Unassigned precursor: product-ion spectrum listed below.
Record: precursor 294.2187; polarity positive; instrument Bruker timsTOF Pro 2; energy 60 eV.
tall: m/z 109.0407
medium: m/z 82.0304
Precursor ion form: [M+H]+. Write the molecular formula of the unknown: C16H27N3O2. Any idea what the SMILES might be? CCCC1(CO)CCN(C(=O)c2cnn(C(C)C)c2C)C1.
